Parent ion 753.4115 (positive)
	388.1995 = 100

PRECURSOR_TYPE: [2M+Na]+
Neutral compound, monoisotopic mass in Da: 365.2103
Molecular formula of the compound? C22H27N3O2
Give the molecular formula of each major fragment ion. 388.1995 C22H27N3NaO2+
MS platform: Bruker timsTOF Pro 2
Energy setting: stepped 20/40/60 eV
CCS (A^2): 266.6
